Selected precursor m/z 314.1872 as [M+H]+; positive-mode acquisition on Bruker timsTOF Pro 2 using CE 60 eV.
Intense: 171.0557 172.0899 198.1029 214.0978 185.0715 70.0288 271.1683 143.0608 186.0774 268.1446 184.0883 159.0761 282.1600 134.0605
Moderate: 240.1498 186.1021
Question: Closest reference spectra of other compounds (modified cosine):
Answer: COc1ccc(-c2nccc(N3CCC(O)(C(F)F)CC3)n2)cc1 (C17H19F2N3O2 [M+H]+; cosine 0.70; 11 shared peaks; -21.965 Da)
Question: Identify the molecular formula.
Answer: C18H23N3O2
Question: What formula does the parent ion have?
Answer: C18H24N3O2+
Question: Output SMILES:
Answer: COc1ccc(-c2nccc(N3CCC(C)(CO)CC3)n2)cc1
Question: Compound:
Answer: {1-[2-(4-methoxyphenyl)pyrimidin-4-yl]-4-methylpiperidin-4-yl}methanol
